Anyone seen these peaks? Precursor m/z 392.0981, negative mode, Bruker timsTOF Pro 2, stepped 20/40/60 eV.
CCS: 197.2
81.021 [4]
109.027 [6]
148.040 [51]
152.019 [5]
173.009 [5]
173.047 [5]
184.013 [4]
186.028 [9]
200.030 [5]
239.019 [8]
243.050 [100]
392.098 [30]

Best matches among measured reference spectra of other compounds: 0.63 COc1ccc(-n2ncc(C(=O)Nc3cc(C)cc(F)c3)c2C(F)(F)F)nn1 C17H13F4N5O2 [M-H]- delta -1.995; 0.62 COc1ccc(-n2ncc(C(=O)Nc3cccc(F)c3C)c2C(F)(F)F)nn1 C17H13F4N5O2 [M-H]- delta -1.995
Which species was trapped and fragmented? [M-H]-
Anyone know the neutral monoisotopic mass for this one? 393.1049
Formula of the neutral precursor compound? C17H14F3N5O3
Precursor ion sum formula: C17H13F3N5O3-
Peak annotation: 243.050 C9H6F3N4O-; 239.019 C9H2F3N4O-; 173.047 C8H5N4O-; 148.040 C8H6NO2-
Loss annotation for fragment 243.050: C8H7NO2
What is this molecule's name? N-(2-hydroxy-5-methylphenyl)-1-(6-methoxypyridazin-3-yl)-5-(trifluoromethyl)-1H-pyrazole-4-carboxamide
What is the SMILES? COc1ccc(-n2ncc(C(=O)Nc3cc(C)ccc3O)c2C(F)(F)F)nn1
